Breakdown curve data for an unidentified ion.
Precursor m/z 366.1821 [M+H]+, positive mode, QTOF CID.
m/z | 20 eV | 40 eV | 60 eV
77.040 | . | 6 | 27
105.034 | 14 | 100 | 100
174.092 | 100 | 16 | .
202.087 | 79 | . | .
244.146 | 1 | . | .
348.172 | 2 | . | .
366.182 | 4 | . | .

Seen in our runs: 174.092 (C11H12NO+) tops the low-energy scan, 105.034 (C7H5O+) tops the high-energy scan.
Formula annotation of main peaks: 202.087 C12H12NO2+; 174.092 C11H12NO+; 105.034 C7H5O+; 77.040 C6H5+
Which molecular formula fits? C21H23N3O3
Structure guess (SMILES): O=C(NCCNC(=O)C1CCCN1C(=O)c1ccccc1)c1ccccc1
